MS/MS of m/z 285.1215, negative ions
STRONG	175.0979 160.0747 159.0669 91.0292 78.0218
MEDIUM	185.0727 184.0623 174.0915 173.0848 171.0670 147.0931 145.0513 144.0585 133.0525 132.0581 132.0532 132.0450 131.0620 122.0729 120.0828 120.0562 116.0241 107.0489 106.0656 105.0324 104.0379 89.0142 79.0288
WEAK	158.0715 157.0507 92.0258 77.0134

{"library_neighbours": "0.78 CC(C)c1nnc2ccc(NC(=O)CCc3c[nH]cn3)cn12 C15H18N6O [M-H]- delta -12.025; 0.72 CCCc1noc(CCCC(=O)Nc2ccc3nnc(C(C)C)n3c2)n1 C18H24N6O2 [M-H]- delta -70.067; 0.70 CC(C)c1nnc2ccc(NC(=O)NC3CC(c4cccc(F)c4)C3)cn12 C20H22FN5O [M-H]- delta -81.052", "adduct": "[M-H]-", "formula": "C12H14N8O", "smiles": "CC(C)c1nnc2ccc(NC(=O)Cn3cnnn3)cn12", "instrument": "Bruker timsTOF Pro 2", "collision_energy": "60 eV"}
